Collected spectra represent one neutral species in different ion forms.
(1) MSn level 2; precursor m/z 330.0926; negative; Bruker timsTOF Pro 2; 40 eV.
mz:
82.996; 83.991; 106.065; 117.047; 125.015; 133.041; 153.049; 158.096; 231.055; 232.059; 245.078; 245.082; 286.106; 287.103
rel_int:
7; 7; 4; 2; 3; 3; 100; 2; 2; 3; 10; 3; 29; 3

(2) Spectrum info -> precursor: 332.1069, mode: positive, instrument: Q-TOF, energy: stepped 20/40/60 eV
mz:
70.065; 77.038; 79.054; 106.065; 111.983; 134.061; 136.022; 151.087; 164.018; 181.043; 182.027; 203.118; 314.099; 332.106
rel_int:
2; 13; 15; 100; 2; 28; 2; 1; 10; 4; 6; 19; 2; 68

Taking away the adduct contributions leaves 331.0999 from 330.0926 as [M-H]-; 331.0996 from 332.1069 as [M+H]+.
1. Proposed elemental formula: C16H17N3O3S
2. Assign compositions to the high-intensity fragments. from the [M-H]- precursor, 153.049 C7H9N2S-, 106.065 C7H8N-, 83.991 C3H2NS-
3. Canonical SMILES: n1c(C(=O)O)csc1C1CCCN1C(=O)c1ncc(C)cc1C
4. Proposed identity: 2-[1-(3,5-dimethylpyridine-2-carbonyl)pyrrolidin-2-yl]-1,3-thiazole-4-carboxylic acid
